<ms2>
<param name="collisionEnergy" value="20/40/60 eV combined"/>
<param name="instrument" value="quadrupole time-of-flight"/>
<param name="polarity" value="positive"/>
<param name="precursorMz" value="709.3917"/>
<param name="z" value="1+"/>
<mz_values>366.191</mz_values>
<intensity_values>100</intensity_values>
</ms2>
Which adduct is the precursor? [2M+Na]+. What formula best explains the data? C18H25N5O2. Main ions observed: 366.191 C18H25N5NaO2+.
